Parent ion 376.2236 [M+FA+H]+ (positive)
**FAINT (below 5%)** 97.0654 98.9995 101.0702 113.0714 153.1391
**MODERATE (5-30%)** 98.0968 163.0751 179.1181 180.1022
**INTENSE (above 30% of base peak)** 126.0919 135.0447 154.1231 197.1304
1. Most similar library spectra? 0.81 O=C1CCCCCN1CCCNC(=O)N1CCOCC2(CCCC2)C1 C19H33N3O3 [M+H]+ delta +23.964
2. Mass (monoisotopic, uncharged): 329.2103
3. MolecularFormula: C19H27N3O2
4. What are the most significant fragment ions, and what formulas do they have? 154.1231 C9H16NO+; 126.0919 C7H12NO+; 98.0968 C6H12N+
5. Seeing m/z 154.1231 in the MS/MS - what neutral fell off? C11H14N2O3
6. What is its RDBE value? 8
7. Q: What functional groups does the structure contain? amide; lactam; tertiary amine; benzene ring; piperazine
8. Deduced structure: c1cc(N2CCCC2=O)ccc1CC(=O)N1CCN(C)CC1CC
9. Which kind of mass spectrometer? Bruker timsTOF Pro 2
10. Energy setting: 40 eV
11. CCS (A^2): 190.1
